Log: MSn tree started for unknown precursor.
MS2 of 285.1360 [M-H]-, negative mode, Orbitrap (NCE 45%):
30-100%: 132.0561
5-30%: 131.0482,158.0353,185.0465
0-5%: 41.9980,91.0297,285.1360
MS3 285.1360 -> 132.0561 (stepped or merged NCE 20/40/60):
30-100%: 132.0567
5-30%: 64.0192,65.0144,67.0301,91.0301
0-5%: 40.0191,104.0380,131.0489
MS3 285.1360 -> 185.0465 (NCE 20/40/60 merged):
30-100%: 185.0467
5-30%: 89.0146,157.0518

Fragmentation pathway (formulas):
C15H17N4O2- -(C8H11NO2)-> C7H6N3-
C15H17N4O2- -(C6H12O)-> C9H5N4O-
FORMULA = C15H18N4O2
SMILES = N(C(=O)c1cnn2ccc(N)cc12)C12CC1COC2(C)C
NAME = 5-amino-N-{2,2-dimethyl-3-oxabicyclo[3.1.0]hexan-1-yl}pyrazolo[1,5-a]pyridine-3-carboxamide
